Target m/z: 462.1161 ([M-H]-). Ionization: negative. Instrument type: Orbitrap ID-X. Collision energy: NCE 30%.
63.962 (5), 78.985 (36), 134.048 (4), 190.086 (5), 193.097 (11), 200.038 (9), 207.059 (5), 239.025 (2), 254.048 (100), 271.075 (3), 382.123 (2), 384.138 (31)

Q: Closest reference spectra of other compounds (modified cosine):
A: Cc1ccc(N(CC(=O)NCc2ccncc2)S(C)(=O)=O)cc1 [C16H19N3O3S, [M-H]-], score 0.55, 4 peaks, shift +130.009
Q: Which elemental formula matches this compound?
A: C21H25N3O5S2
Q: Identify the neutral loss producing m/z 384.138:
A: CH2O2S
Q: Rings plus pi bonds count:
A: 11
Q: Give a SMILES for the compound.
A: COc1ccc(N(C(C)C(=O)NN=Cc2ccc(OC3CSC3)cc2)S(C)(=O)=O)cc1
